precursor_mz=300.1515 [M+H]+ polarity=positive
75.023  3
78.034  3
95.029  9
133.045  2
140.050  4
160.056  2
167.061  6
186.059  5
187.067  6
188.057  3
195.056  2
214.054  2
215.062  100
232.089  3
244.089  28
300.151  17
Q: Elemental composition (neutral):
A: C17H18FN3O
Q: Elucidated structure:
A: CC1(C)CCN1C(=O)c1cccnc1Nc1cccc(F)c1
Q: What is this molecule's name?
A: 3-(2,2-dimethylazetidine-1-carbonyl)-N-(3-fluorophenyl)pyridin-2-amine
Q: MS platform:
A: Bruker timsTOF Pro 2
Q: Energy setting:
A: stepped 20/40/60 eV
Q: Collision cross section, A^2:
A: 174.8
